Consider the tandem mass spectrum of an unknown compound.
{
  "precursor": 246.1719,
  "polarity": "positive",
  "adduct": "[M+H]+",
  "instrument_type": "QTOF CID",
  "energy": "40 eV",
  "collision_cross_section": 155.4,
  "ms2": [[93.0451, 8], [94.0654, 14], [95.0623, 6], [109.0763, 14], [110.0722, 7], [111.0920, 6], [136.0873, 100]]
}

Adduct [M+H]+ -> M = 246.1719 - 1.0073 = 245.1646 Da
4 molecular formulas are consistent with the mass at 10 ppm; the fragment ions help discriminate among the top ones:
C10H20FN5O -2.3 ppm, 22%
C13H19N5 +2.4 ppm, 91%
C12H24ClN3 -5.1 ppm, 4%
C12H23NO4 +7.8 ppm, 0%
Scoring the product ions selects C13H19N5 (mass error +2.4 ppm, RDBE 7).
Interpreting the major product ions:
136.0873 C7H10N3+, loss of C6H10N2
110.0722 C5H8N3+, loss of C8H12N2
109.0763 C6H9N2+, loss of C7H11N3
94.0654 C6H8N+, loss of C7H12N4
93.0451 C5H5N2+, loss of C8H15N3
Matched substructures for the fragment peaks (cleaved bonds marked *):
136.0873 *CCNc1ncc(C)cn1
110.0722 *Nc1ncc(C)cn1
109.0763 *n1ccnc1C(C)C
93.0451 *c1ncc(C)cn1
Correct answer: Cc1cnc(NCCn2ccnc2C(C)C)nc1 with formula C13H19N5
Some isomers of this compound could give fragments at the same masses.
